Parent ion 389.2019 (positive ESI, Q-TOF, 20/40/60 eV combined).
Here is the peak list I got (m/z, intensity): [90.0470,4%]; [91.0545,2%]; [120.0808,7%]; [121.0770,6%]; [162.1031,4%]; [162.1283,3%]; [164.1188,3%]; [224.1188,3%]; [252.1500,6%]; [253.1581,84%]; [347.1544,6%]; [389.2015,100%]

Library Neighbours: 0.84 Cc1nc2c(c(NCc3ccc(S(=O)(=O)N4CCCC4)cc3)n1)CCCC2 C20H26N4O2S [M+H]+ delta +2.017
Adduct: [M+H]+
Neutral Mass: 388.1933
Formula: C20H28N4O2S
Smiles: S(=O)(=O)(c1ccc(CNc2nc(C)nc3c2CCCC3)cc1)N(C)C(C)C
